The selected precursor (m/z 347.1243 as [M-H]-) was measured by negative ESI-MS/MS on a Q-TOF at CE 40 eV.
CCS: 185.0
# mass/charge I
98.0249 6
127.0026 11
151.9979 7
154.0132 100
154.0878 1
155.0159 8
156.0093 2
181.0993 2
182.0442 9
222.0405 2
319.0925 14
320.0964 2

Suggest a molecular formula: C18H21FN2O2S
Report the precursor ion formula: C18H20FN2O2S-
Which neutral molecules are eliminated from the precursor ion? C2H4 (ethylene) to 319.0925
Candidate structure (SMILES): O=C(NC1CCSc2c(F)cccc21)C1CC(=O)N(CC2CC2)C1
Putative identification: 1-(cyclopropylmethyl)-N-(8-fluoro-3,4-dihydro-2H-1-benzothiopyran-4-yl)-5-oxopyrrolidine-3-carboxamide
